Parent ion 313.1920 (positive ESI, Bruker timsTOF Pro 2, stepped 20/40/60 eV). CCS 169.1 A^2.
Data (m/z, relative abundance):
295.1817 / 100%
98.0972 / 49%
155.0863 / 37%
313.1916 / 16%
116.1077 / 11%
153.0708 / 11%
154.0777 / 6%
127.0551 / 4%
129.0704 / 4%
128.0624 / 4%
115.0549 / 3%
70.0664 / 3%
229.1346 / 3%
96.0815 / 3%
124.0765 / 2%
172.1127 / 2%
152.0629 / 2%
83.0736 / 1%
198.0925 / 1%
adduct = [M+H]+
neutral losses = H2O (water) to 295.1817
formula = C19H24N2O2
rdbe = 9
name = 3-{[1-(hydroxymethyl)cyclopropyl]methyl}-3-methyl-1-[2-(naphthalen-1-yl)ethyl]urea
smiles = C(O)C1(CN(C)C(=O)NCCc2cccc3ccccc23)CC1
